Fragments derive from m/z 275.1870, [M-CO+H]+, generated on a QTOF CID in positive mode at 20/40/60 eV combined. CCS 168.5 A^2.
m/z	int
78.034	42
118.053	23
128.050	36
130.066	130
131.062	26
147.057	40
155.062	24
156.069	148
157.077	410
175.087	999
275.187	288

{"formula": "C16H22N4O2", "smiles": "CN(C)Cc1cc(OC2CCN(Cc3cocn3)C2)ccn1"}
